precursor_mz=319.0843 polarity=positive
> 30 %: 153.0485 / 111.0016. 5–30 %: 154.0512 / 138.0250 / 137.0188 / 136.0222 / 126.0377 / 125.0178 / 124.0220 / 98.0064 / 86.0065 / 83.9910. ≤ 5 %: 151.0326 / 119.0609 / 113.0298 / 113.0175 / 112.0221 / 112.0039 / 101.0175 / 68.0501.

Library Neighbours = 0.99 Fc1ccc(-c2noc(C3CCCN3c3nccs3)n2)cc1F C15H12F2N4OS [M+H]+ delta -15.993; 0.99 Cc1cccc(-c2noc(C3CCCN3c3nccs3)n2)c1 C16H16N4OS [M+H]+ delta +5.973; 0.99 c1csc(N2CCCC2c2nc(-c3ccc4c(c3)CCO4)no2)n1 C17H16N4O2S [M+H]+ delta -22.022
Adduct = [M+H]+
Formula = C12H13F3N4OS
Fragments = 153.0485 C7H9N2S+, 151.0326 C7H7N2S+, 138.0250 C6H6N2S+, 126.0377 C6H8NS+, 124.0220 C6H6NS+, 119.0609 C7H7N2+, 111.0016 C4H3N2S+, 98.0064 C4H4NS+
Smiles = FC(F)(F)CCc1noc(C2CCCN2c2nccs2)n1
Instrument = Bruker timsTOF Pro 2
Collision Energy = 60 eV
Ccs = 160.6
